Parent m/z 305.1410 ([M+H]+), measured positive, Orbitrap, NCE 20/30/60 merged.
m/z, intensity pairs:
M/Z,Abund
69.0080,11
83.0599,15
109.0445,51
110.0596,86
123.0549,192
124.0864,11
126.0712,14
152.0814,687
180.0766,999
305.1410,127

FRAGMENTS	180.0766 C8H10N3O2+, 152.0814 C7H10N3O+, 123.0549 C6H7N2O+
DIAGNOSTIC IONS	109.0445 = fluorobenzyl
FORMULA	C15H17FN4O2
RDBE	9
SMILES	c1(=O)c(C)c(C)nc(N)n1CC(=O)NCc1ccc(F)cc1
